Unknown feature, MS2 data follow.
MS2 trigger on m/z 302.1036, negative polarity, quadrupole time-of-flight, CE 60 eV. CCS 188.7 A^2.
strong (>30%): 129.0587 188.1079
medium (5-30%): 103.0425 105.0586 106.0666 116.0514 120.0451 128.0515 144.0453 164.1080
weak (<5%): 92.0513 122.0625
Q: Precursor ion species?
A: [M-H]-
Q: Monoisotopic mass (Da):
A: 303.1107
Q: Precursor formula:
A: C16H16NO5-
Q: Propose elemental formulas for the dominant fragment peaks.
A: 164.1080 C10H14NO-, 129.0587 C9H7N-, 120.0451 C7H6NO-, 106.0666 C7H8N-, 105.0586 C7H7N-
Q: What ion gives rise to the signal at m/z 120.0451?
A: C7H6NO-
Q: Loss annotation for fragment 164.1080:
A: C6H2O4
Q: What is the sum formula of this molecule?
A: C16H17NO5
Q: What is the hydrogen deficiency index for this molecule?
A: 9
Q: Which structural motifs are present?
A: carboxylic acid, amide, benzene ring, furan
Q: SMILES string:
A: CC(C)OCc1cccc(NC(=O)c2cc(C(=O)O)co2)c1
Q: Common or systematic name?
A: 5-({3-[(propan-2-yloxy)methyl]phenyl}carbamoyl)furan-3-carboxylic acid
